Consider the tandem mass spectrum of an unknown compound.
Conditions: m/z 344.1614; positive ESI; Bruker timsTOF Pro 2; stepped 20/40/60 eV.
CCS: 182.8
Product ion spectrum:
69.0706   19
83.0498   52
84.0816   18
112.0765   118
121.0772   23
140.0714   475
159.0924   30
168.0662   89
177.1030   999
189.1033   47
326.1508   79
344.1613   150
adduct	[M+H]+
formula	C18H21N3O4
smiles	CC1C(=O)N(CC(=O)Nc2cccc(N3CCCC3=O)c2)C(=O)C1C
